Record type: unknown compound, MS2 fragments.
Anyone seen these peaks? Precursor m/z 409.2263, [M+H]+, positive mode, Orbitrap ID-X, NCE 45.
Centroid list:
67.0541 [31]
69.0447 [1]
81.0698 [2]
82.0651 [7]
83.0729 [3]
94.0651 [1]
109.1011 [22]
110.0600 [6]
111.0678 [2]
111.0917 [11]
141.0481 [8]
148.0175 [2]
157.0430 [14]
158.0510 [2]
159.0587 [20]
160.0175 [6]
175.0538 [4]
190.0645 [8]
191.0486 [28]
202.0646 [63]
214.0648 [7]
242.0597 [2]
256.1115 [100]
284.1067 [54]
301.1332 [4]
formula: C20H32N4O3S
groups: amide, sulfonamide, piperidine, imidazole
smiles: CC(C)n1cnc(S(=O)(=O)N2CCC(C(=O)NCCC3=CCCCC3)CC2)c1
name: N-[2-(CYCLOHEX-1-EN-1-YL)ETHYL]-1-{[1-(PROPAN-2-YL)-1H-IMIDAZOL-4-YL]SULFONYL}PIPERIDINE-4-CARBOXAMIDE
